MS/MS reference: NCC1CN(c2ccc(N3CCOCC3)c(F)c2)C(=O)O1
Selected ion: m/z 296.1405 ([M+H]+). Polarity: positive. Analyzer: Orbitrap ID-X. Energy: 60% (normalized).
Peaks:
# intense (>30%)
56.0493 / 135.0479
# moderate (5-30%)
165.0825 / 138.0589 / 123.0478 / 151.0667 / 181.0902 / 148.0558 / 136.0558 / 153.0823 / 137.0636 / 196.1010 / 149.0511 / 195.0932 / 179.0983 / 163.0668
